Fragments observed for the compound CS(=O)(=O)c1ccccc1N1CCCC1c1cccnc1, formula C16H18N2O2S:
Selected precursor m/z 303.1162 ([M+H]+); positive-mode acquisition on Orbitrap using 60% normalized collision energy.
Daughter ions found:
# over 30%
117.0572	130.0651
# 5 to 30%
80.0493	92.0494	93.0572	104.0494	106.0650	118.0650	120.0807	132.0807	144.0808	145.0886	184.0428	224.0742
# up to 5%
115.0542	131.0728
